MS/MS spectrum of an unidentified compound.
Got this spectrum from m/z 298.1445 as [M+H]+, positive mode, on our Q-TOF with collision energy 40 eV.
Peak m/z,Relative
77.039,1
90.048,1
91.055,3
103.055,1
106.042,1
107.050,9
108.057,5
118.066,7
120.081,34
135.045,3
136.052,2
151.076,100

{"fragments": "151.076 C9H11O2+, 120.081 C8H10N+, 118.066 C8H8N+, 108.057 C7H8O+, 107.050 C7H7O+", "diagnostic_ions": "107.050 = hydroxybenzyl; 91.055 = benzyl/tropylium", "formula": "C18H19NO3", "smiles": "c1cc(CC(=O)N2CCc3ccccc32)cc(OC)c1OC", "name": "1-(2,3-dihydro-1H-indol-1-yl)-2-(3,4-dimethoxyphenyl)ethan-1-one"}
